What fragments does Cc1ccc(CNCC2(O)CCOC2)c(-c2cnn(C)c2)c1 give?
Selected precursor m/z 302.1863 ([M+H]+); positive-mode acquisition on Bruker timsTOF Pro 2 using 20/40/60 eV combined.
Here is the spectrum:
TALL, 30-100% at m/z 185.108 169.076.
MEDIUM, 5-30% at m/z 168.080 158.097 157.089 144.081 129.069 117.070 115.055.
SHORT, 0-5% at m/z 155.061 143.073 130.074 91.055.
CCS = 174.3
